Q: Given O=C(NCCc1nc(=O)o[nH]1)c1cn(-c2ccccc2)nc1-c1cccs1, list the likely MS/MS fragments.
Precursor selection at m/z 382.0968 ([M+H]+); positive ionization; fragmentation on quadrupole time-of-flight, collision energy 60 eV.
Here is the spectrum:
77.039 100
104.050 95
116.050 22
122.006 43
150.001 38
197.042 85
224.042 13
253.043 61
CCS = 195.1
